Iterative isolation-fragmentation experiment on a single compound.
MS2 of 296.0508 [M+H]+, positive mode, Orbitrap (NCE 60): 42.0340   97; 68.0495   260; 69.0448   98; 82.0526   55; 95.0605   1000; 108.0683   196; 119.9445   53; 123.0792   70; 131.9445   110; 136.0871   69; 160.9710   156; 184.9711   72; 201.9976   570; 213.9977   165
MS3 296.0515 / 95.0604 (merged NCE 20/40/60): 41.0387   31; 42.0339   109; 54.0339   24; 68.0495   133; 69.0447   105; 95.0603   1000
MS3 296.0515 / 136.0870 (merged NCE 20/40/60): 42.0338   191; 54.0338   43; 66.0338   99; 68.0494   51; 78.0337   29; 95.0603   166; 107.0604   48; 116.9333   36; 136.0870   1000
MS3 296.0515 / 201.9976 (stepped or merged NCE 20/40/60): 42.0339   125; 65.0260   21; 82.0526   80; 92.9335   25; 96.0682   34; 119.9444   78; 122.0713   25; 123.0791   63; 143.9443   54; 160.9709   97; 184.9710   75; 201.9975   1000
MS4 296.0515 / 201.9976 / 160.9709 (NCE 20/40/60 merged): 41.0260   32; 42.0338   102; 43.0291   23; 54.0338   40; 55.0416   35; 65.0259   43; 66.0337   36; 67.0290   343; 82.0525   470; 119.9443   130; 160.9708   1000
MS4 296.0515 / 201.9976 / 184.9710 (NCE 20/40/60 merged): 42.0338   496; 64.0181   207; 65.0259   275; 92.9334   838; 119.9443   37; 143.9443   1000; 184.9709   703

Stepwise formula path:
C11H15BrN5+, minus C6H8BrN3 gives C5H7N2+
C11H15BrN5+, minus C4H5BrN2 gives C7H10N3+
C11H15BrN5+, minus C5H6N2 gives C6H9BrN3+, minus C2H3N gives C4H6BrN2+
C11H15BrN5+, minus C5H6N2 gives C6H9BrN3+, minus H3N gives C6H6BrN2+
Question: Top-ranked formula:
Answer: C11H14BrN5
Question: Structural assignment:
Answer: Cc1nc(C)c(Br)c(NCCc2ccn[nH]2)n1
